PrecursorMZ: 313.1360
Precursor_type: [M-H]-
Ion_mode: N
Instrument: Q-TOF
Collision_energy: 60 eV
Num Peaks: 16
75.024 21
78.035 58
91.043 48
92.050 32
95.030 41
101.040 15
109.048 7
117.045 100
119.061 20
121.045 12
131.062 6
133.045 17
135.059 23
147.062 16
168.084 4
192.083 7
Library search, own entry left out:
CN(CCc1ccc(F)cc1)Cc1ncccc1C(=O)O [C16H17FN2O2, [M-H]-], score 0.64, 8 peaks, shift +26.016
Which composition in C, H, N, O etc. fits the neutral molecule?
C18H19FN2O2
Structure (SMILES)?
O=C(O)c1cncc(CN2CCC(c3cccc(F)c3)CC2)c1
